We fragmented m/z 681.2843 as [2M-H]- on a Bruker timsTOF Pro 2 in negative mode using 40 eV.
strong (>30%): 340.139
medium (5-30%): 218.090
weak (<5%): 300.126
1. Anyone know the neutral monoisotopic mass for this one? 341.1463
2. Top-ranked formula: C15H18F3N5O
